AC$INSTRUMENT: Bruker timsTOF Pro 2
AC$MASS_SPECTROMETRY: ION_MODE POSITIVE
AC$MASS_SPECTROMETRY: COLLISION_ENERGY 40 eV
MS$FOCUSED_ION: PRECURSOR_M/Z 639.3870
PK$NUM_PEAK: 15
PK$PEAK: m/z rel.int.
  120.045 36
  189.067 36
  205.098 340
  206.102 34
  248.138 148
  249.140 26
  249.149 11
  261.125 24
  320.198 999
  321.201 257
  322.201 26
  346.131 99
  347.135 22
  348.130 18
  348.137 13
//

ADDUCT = [2M+H]+
FORMULA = C17H25N3O3
RDBE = 7
SMILES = CC(C)NC(=O)Nc1ccc(C(=O)N2CCOCC2(C)C)cc1
